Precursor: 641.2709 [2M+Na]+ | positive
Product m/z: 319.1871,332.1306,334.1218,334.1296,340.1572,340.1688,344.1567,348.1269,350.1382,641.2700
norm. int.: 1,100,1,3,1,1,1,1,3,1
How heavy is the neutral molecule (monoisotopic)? 309.1399. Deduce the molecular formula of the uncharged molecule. C16H23NO3S. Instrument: Bruker timsTOF Pro 2. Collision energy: 20/40/60 eV combined. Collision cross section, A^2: 251.8.
